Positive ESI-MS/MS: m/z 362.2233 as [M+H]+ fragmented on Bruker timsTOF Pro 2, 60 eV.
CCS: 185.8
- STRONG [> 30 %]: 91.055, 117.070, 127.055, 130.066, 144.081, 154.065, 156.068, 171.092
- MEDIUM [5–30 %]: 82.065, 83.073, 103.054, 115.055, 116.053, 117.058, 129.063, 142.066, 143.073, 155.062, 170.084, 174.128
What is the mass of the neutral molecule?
361.2154
Determine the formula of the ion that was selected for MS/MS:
C23H28N3O+
Annotate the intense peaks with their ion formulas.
171.092 C11H11N2+; 144.081 C10H10N+; 91.055 C7H7+
Calculated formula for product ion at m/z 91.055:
C7H7+
Precursor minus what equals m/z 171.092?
C12H17NO
Predicted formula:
C23H27N3O
How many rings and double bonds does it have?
12
Detected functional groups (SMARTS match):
alcohol, tertiary amine, benzene ring, piperidine, pyrazole
Which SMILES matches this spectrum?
Cc1cccc(-c2[nH]ncc2CN2CCCC(CO)(c3ccccc3)C2)c1
